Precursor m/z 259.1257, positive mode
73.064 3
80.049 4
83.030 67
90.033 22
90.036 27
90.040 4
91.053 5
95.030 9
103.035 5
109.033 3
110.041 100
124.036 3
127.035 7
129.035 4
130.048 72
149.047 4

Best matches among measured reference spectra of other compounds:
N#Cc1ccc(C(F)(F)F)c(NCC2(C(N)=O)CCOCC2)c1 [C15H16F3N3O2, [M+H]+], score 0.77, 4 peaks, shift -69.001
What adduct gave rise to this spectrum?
[M+H]+
Neutral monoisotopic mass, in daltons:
258.1180
State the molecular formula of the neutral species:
C12H16F2N2O2
Fragment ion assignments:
130.048 C6H6F2N+, 90.033 C6H4N+, 80.049 C5H6N+, 73.064 C4H9O+
Structure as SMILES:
CC(C)(CO)NCC(=O)Nc1ccc(F)cc1F
Give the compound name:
N-(2,4-difluorophenyl)-2-[(1-hydroxy-2-methylpropan-2-yl)amino]acetamide
MS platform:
Bruker timsTOF Pro 2
CE:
60 eV
Collision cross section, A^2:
158.4
